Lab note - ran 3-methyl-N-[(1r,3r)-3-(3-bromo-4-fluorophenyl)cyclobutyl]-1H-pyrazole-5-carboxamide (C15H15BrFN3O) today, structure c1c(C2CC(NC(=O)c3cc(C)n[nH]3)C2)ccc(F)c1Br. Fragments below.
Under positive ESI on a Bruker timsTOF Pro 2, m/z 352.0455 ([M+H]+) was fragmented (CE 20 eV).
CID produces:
- +++ [> 30 %]: 109.0399, 126.0667, 147.0609, 148.0685, 352.0465
- ++ [5–30 %]: 226.9871
Ion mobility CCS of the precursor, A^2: 180.9
